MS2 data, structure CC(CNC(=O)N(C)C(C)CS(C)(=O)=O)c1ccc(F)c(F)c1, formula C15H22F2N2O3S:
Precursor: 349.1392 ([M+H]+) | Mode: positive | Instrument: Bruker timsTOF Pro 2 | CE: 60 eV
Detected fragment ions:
72.0809 43 C4H10N+
95.0163 100 C2H7O2S+
97.0124 3
127.0360 53 C7H5F2+
152.0749 7 C5H14NO2S+
